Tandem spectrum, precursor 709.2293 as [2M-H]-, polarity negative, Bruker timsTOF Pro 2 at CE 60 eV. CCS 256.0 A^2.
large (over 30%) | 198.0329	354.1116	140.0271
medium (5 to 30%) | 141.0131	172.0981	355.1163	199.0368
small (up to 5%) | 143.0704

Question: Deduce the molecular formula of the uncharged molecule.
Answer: C17H22ClNO5
Question: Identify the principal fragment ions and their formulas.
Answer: 354.1116 C17H21ClNO5-; 198.0329 C9H9ClNO2-; 172.0981 C8H14NO3-; 141.0131 C7H6ClO-; 140.0271 C7H7ClN-
Question: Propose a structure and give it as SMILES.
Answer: Cc1cc(OCC(=O)NCC(C(=O)O)C2CCOCC2)ccc1Cl
